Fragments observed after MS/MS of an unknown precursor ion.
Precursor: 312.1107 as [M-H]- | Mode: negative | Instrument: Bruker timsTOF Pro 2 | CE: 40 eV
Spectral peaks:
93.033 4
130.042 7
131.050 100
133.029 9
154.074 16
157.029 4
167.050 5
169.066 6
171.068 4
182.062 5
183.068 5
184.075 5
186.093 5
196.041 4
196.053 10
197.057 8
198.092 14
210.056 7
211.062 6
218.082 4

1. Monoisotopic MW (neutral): 313.1175
2. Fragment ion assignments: 210.056 C13H8NO2-; 198.092 C13H12NO-; 184.075 C12H10NO-; 154.074 C5H8N5O-; 131.050 C9H7O-
3. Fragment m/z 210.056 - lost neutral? C2H6N4O
4. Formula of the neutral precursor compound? C15H15N5O3
5. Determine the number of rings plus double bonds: 11
6. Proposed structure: Cc1oc2ccccc2c1C(=O)N1CCOC(c2nnn[nH]2)C1
7. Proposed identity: 4-(2-methyl-1-benzofuran-3-carbonyl)-2-(1H-1,2,3,4-tetrazol-5-yl)morpholine
